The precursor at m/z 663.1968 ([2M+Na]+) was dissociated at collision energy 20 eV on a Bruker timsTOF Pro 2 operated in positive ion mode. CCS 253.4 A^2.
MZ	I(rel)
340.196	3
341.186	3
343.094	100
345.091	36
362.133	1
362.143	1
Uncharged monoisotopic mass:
320.1040
Top-ranked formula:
C15H17ClN4O2
